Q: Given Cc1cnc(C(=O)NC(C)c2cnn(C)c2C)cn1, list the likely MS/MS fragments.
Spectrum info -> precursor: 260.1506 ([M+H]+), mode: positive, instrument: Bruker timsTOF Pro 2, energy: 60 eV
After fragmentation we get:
77.039(0.101)
80.050(0.557) = C5H6N+
81.059(0.199)
82.066(0.185)
93.045(0.985) = C5H5N2+
94.066(0.058) = C6H8N+
95.061(0.136) = C5H7N2+
96.082(0.055)
97.077(0.372) = C5H9N2+
107.061(0.413) = C6H7N2+
108.069(0.368) = C6H8N2+
123.092(1.000) = C7H11N2+
